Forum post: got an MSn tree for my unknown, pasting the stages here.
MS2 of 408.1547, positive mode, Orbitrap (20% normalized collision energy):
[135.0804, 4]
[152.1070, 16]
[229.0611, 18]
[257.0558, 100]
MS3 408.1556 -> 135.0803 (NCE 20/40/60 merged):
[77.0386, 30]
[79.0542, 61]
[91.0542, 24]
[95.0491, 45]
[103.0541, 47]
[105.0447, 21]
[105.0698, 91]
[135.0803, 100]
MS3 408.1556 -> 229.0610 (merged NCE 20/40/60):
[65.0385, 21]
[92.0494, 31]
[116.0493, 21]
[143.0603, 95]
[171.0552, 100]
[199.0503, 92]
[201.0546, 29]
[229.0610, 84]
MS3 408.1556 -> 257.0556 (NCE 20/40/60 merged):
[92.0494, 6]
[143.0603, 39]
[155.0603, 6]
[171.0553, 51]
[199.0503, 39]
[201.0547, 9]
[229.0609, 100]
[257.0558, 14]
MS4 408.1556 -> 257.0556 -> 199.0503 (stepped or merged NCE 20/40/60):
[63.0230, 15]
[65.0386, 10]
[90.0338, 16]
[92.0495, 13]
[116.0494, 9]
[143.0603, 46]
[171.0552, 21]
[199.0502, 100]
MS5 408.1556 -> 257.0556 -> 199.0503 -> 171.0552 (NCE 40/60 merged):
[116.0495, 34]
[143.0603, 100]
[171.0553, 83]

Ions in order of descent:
C22H22N3O5+ -(C13H11N3O4)-> C9H11O+
C22H22N3O5+ -(C10H13NO2)-> C12H9N2O3+
C22H22N3O5+ -(C9H13NO)-> C13H9N2O4+ -(C2H2O2)-> C11H7N2O2+ -(CO)-> C10H7N2O+
- What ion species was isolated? [M+H]+
- Top-ranked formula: C22H21N3O5
- Structural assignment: COc1ccccc1CCNC(=O)Cn1nc(-c2ccc3c(c2)OCO3)ccc1=O
